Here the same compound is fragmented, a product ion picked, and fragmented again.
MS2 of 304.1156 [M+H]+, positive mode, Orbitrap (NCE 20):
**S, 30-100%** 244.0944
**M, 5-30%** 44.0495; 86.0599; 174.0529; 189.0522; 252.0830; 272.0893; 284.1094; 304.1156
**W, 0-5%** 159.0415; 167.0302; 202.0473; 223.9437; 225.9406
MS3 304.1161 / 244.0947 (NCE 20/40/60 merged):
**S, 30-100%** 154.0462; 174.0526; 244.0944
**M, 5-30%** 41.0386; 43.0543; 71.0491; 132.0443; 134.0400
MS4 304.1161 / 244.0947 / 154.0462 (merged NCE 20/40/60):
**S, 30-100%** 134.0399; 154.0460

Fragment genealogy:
C14H17F3NO3+, minus C2H4O2 gives C12H13F3NO+
Question: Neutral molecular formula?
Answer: C14H16F3NO3
Question: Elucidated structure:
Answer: COC(C(=O)NC1CC(O)C1)c1ccccc1C(F)(F)F
